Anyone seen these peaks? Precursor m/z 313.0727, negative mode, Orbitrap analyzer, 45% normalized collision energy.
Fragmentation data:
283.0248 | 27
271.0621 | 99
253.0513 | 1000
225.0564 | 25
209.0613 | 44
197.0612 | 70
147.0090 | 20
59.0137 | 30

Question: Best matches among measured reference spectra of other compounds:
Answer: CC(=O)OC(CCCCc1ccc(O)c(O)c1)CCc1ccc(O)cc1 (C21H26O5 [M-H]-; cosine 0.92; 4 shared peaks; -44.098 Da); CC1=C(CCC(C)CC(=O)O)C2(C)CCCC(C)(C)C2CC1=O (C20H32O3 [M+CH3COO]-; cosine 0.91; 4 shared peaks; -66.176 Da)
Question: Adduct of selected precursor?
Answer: [M-H]-
Question: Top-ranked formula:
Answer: C17H14O6
Question: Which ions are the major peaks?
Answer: 271.0621 C15H11O5-; 253.0513 C15H9O4-; 209.0613 C14H9O2-; 197.0612 C13H9O2-; 59.0137 C2H3O2-
Question: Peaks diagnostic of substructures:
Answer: 59.0137 = acetate or sugar cross-ring ion
Question: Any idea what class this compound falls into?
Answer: Flavonoids
Question: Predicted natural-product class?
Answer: Shikimates and Phenylpropanoids > Flavonoids > Dihydroflavonols
Question: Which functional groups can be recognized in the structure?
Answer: ester; ketone; phenol; benzene ring
Question: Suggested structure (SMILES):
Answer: CC(=O)OC1C(=O)c2c(O)cc(O)cc2OC1c1ccccc1
Question: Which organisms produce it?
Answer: Populus yunnanensis, Populus tristis and others
